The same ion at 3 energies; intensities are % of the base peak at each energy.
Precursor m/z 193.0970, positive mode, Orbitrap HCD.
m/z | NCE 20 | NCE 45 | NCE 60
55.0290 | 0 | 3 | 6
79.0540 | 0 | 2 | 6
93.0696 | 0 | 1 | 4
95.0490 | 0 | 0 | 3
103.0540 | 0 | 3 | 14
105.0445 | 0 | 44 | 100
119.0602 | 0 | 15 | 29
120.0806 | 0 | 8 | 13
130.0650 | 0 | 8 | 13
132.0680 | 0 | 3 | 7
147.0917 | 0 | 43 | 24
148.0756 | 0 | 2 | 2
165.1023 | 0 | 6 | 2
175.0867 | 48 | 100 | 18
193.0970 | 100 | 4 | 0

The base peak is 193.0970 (C10H13N2O2+) when the collision energy is low and 105.0445 (C6H5N2+) when it is high.
adduct: [M+H]+
fragments: 175.0867 C10H11N2O+; 147.0917 C9H11N2+; 130.0650 C9H8N+; 120.0806 C8H10N+; 119.0602 C7H7N2+; 105.0445 C6H5N2+
formula: C10H12N2O2
smiles: Nc1nc2c(cc1C(=O)O)CCCC2
name: 2-amino-5,6,7,8-tetrahydroquinoline-3-carboxylic acid
